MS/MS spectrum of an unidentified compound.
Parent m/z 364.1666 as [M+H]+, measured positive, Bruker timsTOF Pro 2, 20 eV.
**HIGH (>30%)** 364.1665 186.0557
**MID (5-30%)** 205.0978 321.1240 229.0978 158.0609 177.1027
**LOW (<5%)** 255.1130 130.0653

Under [M+H]+, neutral M equals 364.1666 - 1.0073 = 363.1593 Da.
Tolerance 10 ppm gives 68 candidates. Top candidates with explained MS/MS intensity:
C12H23FN7O3P +2.5 ppm, 100%
C21H21N3O3 +2.8 ppm, 100%
C16H22ClN7O +5.2 ppm, 100%
C15H22N7O2P +5.7 ppm, 100%
Coverage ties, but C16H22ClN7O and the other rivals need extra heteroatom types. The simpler C21H21N3O3 is right (+2.8 ppm; RDBE 13).
Top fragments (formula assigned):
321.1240 C19H17N2O3+, loss of C2H5N
255.1130 C15H15N2O2+, loss of C6H7NO
229.0978 C13H13N2O2+, loss of C8H9NO
205.0978 C11H13N2O2+, loss of C10H9NO
186.0557 C11H8NO2+, loss of C10H14N2O
177.1027 C10H13N2O+, loss of C11H9NO2
158.0609 C10H8NO+, loss of C11H14N2O2
Compound: Cc1nc(-c2ccccc2)oc1C(=O)N1CCN(c2ccc(O)cc2)CC1; Formula: C21H21N3O3
